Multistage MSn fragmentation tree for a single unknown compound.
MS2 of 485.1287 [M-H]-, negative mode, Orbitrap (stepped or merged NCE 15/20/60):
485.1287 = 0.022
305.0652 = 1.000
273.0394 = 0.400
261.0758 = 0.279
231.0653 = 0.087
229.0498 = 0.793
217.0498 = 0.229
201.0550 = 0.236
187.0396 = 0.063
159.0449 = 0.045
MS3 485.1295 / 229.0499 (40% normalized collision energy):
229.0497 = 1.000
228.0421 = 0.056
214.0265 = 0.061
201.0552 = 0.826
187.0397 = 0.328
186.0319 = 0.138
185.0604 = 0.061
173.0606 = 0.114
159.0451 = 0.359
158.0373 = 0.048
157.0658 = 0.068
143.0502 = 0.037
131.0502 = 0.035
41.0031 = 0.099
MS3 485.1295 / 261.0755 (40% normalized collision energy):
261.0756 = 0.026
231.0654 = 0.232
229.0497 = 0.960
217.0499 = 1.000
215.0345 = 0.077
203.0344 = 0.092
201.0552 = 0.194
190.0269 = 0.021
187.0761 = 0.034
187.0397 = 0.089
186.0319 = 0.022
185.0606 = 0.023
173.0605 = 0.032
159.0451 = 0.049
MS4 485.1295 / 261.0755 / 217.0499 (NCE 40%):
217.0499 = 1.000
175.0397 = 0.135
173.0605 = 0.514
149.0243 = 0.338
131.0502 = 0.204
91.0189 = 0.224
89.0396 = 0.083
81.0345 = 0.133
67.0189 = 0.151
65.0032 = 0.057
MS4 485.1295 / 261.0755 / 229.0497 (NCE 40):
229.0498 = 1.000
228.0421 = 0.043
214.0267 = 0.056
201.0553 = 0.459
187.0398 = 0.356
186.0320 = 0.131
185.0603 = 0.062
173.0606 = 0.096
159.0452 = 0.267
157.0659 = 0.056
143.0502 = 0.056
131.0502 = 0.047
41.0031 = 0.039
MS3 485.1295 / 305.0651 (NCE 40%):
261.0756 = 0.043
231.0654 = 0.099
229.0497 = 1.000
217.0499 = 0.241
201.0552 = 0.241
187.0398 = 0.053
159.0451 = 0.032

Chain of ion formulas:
C21H25O13-, minus C8H16O9 gives C13H9O4-
C21H25O13-, minus C7H12O8 gives C14H13O5-, minus C2H4O gives C12H9O4-
C21H25O13-, minus C7H12O8 gives C14H13O5-, minus CH4O gives C13H9O4-
C21H25O13-, minus C6H12O6 gives C15H13O7-
Formula	C21H26O13
Smiles	c12cc3cc(C)oc(=O)c3c(O)c1C(OC(O)C(O)C(O)C(O)C(O)CO)CC(OC)C(=O)O2
